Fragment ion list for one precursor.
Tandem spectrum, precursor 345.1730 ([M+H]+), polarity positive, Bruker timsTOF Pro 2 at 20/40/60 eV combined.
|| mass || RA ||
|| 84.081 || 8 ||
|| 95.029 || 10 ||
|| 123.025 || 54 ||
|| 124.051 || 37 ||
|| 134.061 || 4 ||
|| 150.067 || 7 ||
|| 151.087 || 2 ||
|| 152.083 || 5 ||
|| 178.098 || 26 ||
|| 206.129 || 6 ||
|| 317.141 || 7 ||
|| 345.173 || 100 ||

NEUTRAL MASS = 344.1649
FORMULA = C18H21FN4O2
RDBE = 10
SMILES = CCOc1cc(N2CCC(NC(=O)c3ccccc3F)CC2)ncn1
